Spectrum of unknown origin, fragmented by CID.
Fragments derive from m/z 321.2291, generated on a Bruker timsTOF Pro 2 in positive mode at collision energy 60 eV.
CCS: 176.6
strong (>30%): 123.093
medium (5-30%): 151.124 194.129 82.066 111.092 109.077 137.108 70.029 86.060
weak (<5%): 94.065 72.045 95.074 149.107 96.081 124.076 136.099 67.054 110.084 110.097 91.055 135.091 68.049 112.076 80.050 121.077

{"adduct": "[M+H]+", "formula": "C17H28N4O2", "smiles": "Cc1nn(C)c(C)c1CCCNC(=O)N1CCOCC1C1CC1"}
